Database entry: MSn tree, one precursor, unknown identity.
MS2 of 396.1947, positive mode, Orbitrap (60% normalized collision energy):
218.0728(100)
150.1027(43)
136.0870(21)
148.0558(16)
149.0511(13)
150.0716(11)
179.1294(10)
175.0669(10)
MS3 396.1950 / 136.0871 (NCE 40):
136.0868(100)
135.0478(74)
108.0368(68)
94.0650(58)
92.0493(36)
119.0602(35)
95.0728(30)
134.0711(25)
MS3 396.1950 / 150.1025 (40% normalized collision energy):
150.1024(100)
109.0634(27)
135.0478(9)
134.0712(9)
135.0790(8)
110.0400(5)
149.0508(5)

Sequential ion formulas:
C20H23FN7O+, minus C13H13FN4O gives C7H10N3+
C20H23FN7O+, minus C12H11FN4O gives C8H12N3+
Ion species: [M+H]+
Formula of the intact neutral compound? C20H22FN7O
Inferred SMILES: Cc1cc(NC(=O)N2CCCC(c3ccnc(N)n3)C2)nn1-c1cccc(F)c1
